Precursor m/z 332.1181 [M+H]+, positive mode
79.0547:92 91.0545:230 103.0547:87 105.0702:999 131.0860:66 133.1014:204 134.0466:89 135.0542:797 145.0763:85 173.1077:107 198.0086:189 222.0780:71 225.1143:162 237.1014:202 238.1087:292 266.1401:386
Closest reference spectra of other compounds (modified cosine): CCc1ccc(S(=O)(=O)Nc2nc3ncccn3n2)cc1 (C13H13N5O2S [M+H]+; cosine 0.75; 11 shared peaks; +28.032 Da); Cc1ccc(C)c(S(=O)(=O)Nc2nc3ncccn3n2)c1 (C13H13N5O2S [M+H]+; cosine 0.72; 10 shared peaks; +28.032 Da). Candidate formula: C15H17N5O2S. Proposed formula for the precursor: C15H18N5O2S+. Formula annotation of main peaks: 133.1014 C10H13+; 105.0702 C8H9+; 91.0545 C7H7+. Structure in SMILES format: CCc1ccc(S(=O)(=O)Nc2nc3cnccn3n2)cc1CC. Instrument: Bruker timsTOF Pro 2. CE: 40 eV. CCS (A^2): 181.7.
